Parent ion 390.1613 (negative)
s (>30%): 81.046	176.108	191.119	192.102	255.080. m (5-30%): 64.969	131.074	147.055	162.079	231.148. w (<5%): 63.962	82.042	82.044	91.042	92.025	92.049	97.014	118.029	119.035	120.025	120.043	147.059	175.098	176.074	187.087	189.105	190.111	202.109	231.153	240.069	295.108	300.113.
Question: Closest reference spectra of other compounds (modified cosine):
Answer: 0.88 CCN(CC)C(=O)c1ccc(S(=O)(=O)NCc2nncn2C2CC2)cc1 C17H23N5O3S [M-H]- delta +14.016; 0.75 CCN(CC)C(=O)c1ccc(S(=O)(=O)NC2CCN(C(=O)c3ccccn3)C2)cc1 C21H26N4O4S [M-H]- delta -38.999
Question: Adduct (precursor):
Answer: [M-H]-
Question: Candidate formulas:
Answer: C18H25N5O3S (+2.0 ppm), C15H29N5O3S2 (-6.7 ppm), C15H26ClF4N3O2 (+9.2 ppm); 98 CHNOPSFCl formulas within 10 ppm
Question: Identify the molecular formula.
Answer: C18H25N5O3S
Question: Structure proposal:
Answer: CCN(CC)C(=O)c1ccc(S(=O)(=O)NCc2nnc(C)n2C2CC2)cc1
Question: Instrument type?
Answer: Bruker timsTOF Pro 2
Question: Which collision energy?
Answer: 60 eV
Question: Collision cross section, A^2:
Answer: 198.5
